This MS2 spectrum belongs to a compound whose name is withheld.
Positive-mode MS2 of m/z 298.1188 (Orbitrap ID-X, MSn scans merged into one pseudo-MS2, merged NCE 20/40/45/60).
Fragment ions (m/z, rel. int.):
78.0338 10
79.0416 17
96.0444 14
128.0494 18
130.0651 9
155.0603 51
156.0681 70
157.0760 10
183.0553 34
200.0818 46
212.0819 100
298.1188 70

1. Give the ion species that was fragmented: [M+H]+
2. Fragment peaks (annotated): 212.0819 C12H10N3O+; 200.0818 C11H10N3O+; 183.0553 C11H7N2O+; 157.0760 C10H9N2+; 156.0681 C10H8N2+; 155.0603 C10H7N2+; 96.0444 C5H6NO+; 79.0416 C5H5N+
3. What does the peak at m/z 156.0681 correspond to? C10H8N2+
4. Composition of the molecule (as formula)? C16H15N3O3
5. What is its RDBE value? 11
6. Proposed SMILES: O=C(NCC1(C(=O)O)CC1)c1ccc(-c2ccccn2)nc1
